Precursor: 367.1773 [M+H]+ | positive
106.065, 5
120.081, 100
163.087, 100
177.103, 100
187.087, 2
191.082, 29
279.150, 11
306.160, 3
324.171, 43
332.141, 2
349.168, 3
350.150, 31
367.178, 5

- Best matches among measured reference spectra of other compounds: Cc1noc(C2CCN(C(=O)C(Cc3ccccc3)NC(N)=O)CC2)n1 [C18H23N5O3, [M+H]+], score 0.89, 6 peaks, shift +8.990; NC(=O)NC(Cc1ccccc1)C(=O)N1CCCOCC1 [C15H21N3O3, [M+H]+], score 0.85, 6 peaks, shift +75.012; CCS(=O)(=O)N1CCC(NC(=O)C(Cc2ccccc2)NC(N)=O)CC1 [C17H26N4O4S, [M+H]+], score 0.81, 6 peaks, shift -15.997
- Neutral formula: C20H22N4O3
- What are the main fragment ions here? 350.150 C20H20N3O3+; 324.171 C19H22N3O2+; 177.103 C10H13N2O+; 163.087 C9H11N2O+; 120.081 C8H10N+
- Observed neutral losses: H3N (ammonia) to 350.150, CHNO (isocyanic acid) to 324.171
- Motif-indicating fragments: 120.081 = phenylalanine immonium
- Resolved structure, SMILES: NC(=O)NC(Cc1ccccc1)C(=O)NC1CCN(c2ccccc2)C1=O
- Which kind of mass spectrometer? Bruker timsTOF Pro 2
- CE: 20 eV
- CCS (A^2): 255.4
